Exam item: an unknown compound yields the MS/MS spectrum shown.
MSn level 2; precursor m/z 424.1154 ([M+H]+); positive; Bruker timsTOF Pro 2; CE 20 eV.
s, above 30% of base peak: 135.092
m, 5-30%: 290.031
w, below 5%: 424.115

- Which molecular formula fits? C19H17ClF3N5O
- Tentative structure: Cn1ncc2c1CCCC2Nc1cnn(-c2cccc(C(F)(F)F)c2)c(=O)c1Cl
